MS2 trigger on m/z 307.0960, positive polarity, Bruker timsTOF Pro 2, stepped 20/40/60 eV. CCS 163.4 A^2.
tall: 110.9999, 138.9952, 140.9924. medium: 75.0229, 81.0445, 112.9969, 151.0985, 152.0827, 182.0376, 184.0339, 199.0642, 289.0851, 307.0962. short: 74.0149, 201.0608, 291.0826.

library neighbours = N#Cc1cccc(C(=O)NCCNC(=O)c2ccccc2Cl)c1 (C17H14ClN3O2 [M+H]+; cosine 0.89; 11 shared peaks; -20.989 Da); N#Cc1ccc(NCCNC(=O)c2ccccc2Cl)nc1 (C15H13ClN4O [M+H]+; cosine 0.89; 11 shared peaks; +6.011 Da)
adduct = [M+H]+
formula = C14H15ClN4O2
groups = amide, benzene ring, pyrazole, aryl chloride
smiles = O=C(Cn1cccn1)NCCNC(=O)c1ccccc1Cl
